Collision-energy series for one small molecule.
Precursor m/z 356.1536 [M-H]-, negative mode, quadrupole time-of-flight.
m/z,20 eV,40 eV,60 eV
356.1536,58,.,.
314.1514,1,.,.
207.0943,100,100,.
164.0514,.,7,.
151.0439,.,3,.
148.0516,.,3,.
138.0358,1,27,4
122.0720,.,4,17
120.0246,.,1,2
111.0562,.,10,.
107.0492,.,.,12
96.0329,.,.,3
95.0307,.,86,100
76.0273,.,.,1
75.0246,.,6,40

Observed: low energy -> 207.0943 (C11H12FN2O-) base peak; high energy -> 95.0307 (C6H4F-) base peak.
FORMULA	C18H20FN5O2
NAME	N-(2-ethylpyrimidin-5-yl)-4-(3-fluorobenzoyl)piperazine-1-carboxamide
SMILES	CCc1ncc(NC(=O)N2CCN(C(=O)c3cccc(F)c3)CC2)cn1
